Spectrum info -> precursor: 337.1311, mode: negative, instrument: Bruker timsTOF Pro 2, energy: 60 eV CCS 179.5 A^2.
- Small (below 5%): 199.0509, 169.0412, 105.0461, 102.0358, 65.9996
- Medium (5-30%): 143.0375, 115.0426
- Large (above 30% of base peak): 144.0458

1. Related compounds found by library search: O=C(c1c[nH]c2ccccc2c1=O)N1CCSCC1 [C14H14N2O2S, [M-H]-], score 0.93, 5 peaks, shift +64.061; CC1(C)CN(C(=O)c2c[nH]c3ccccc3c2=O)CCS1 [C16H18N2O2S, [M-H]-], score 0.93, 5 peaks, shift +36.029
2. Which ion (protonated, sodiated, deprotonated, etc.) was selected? [M-H]-
3. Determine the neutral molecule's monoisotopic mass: 338.1379
4. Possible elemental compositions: C18H18N4O3 (+1.4 ppm), C12H19N8O2P (+4.5 ppm), C13H27ClN4S2 (+5.4 ppm), C16H15FN8 (-5.9 ppm), C8H19ClF4N8 (+7.8 ppm); 56 CHNOPSFCl formulas within 10 ppm
5. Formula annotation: C18H18N4O3
6. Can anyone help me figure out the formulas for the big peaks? 169.0412 C10H5N2O-; 144.0458 C9H6NO-; 115.0426 C8H5N-
7. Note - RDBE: 12
8. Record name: 2-[(4R)-2-(1H-imidazol-2-yl)-4-methoxypyrrolidine-1-carbonyl]-1,4-dihydroquinolin-4-one
9. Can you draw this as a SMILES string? COC1CC(c2ncc[nH]2)N(C(=O)c2cc(=O)c3ccccc3[nH]2)C1
